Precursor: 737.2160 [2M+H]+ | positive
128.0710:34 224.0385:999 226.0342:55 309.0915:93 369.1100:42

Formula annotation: C16H20N2O6S
Structure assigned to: methyl (2S,4S)-1-[3-(1,1-dioxo-1lambda6,2-thiazolidin-2-yl)benzoyl]-4-hydroxypyrrolidine-2-carboxylate
Proposed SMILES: COC(=O)C1CC(O)CN1C(=O)c1cccc(N2CCCS2(=O)=O)c1
Instrument: Bruker timsTOF Pro 2
Collision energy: 60 eV
CCS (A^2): 251.2
